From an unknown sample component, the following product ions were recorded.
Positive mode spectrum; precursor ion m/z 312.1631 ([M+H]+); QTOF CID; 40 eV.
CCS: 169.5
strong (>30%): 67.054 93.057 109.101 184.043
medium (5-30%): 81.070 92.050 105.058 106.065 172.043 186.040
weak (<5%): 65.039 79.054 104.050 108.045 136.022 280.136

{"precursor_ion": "C16H26NO3S+", "fragments": "184.043 C8H10NO2S+; 172.043 C7H10NO2S+; 109.101 C8H13+; 105.058 C7H7N+; 93.057 C6H7N+; 92.050 C6H6N+; 81.070 C6H9+; 67.054 C5H7+", "formula": "C16H25NO3S", "smiles": "COCCC1(CNc2ccccc2S(C)(=O)=O)CCCC1"}
